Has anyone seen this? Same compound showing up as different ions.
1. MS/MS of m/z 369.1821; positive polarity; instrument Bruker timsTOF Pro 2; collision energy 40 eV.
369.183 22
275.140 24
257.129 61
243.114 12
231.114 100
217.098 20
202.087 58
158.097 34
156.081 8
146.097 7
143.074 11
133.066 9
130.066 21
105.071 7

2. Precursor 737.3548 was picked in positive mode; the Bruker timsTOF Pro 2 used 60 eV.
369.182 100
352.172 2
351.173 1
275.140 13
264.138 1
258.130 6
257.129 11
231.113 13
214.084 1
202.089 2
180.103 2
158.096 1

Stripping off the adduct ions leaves 368.1748 from 369.1821 as [M+H]+; 368.1738 from 737.3548 as [2M+H]+.
{"formula": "C21H24N2O4", "fragments": "from the [2M+H]+ precursor, 369.182 C21H25N2O4+, 275.140 C15H19N2O3+, 257.129 C15H17N2O2+, 231.113 C13H15N2O2+", "smiles": "O=C1OCCN1c1cccc2c1CCN(CC(O)COc1ccccc1)C2"}
